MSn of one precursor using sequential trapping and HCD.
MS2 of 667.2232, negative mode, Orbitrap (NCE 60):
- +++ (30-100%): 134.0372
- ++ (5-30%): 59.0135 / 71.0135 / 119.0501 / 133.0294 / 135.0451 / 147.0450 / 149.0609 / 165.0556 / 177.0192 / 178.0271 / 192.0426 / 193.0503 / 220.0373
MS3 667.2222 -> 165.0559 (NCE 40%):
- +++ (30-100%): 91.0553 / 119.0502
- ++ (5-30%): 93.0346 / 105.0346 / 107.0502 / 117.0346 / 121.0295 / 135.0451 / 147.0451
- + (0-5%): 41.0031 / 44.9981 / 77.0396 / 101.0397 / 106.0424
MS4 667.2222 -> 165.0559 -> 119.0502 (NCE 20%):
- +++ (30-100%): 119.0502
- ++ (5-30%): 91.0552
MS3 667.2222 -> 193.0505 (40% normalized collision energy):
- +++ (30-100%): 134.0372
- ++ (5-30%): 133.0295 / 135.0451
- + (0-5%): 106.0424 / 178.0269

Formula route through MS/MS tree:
C31H39O16- -(C22H30O13)-> C9H9O3- -(CH2O2)-> C8H7O-
C31H39O16- -(C21H30O12)-> C10H9O4-
1. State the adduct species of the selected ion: [M-H]-
2. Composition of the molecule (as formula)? C31H40O16
3. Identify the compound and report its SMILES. COc1ccc(C=CC(=O)OC2C(C)OC(OC3C=C(CO)C4C(OC5OC(CO)C(O)C(O)C5O)OC=CC34)C(O)C2O)cc1O
4. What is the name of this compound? Scropheanoside I
